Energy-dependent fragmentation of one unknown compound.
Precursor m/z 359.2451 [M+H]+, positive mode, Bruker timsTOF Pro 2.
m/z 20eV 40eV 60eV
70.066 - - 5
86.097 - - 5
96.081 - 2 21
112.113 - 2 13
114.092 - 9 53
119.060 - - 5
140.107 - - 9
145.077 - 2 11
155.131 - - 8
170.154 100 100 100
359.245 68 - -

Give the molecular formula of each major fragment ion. 170.154 C10H20NO+, 145.077 C9H9N2+, 114.092 C6H12NO+, 112.113 C7H14N+, 96.081 C6H10N+
What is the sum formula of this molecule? C20H30N4O2
Structural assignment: Cc1cccn2cc(CNC(=O)C(C(C)C)N3CC(C)OC(C)C3)nc12
